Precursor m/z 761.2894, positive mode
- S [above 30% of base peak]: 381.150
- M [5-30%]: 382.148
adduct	[2M+H]+
formula	C19H20N6OS
instrument	Bruker timsTOF Pro 2
collision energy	20 eV
ccs	268.1
